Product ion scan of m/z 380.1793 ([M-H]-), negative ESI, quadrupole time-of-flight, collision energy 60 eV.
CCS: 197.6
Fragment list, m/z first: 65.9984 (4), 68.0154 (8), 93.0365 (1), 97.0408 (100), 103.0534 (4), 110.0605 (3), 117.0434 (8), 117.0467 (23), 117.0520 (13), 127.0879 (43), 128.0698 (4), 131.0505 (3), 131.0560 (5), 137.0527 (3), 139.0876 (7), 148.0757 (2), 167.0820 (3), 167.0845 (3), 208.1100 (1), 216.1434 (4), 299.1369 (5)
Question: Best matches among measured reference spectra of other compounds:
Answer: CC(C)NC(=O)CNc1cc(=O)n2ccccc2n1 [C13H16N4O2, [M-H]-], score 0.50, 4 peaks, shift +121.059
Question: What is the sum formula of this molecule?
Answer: C19H25F2N3O3
Question: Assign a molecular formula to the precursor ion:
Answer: C19H24F2N3O3-
Question: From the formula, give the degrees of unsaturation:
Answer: 8
Question: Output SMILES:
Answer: O=C(CNC(=O)C1CCN(C(=O)CCc2ccccc2)CC1)NCC(F)F
